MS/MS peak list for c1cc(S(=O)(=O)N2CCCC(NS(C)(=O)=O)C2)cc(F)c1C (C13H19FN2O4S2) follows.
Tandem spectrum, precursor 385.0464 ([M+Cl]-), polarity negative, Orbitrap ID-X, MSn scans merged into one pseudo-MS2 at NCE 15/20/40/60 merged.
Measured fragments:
DOMINANT: [93.9962 [CH4NO2S-], 109.0453 [C7H6F-], 349.0692 [C13H18FN2O4S2-]]
INTERMEDIATE: [44.9977, 112.9851, 173.0071, 180.9726, 188.0183 [C7H7FNO2S-]]
